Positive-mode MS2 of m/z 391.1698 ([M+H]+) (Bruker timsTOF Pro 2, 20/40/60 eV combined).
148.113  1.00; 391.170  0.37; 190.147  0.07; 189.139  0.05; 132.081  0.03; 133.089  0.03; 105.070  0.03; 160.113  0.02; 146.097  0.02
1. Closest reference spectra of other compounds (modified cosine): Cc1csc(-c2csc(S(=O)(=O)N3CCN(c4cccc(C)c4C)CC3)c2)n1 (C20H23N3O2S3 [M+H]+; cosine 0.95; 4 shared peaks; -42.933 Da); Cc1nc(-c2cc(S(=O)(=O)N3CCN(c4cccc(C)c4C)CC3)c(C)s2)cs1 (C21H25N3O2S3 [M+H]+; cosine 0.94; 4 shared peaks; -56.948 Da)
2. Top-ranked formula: C20H26N2O4S
3. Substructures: methoxy, aniline nitrogen, sulfonamide, benzene ring, piperazine
4. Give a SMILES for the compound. COc1ccc(OC)c(S(=O)(=O)N2CCN(c3c(C)cccc3C)CC2)c1
